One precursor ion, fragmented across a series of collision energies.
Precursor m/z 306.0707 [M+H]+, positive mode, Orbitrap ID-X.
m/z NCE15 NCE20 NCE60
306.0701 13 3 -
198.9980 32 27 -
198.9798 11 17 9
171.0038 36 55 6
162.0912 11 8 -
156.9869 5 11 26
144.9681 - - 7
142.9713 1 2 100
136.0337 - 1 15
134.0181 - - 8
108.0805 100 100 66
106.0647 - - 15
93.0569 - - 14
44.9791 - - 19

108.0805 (C7H10N+) dominates at low energy and 142.9713 (C6H4ClS+) at high energy.
{"formula": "C16H16ClNOS", "smiles": "Cc1ccc(NC(=O)CCSc2ccc(Cl)cc2)cc1"}
